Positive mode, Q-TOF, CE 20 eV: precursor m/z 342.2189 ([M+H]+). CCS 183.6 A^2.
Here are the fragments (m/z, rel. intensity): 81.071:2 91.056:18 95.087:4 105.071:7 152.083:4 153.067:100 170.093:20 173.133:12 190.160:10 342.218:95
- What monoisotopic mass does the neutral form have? 341.2103
- Annotated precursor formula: C20H28N3O2+
- Which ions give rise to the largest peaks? 190.160 C13H20N+, 173.133 C13H17+, 170.093 C7H12N3O2+, 153.067 C7H9N2O2+, 152.083 C7H10N3O+, 105.071 C8H9+, 95.087 C7H11+, 91.056 C7H7+
- Suggest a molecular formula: C20H27N3O2
- RDBE: 9
- Substructures: amide, benzene ring
- SMILES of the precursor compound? Cc1noc(CCCC(=O)NC(Cc2ccccc2)C2CCCC2)n1
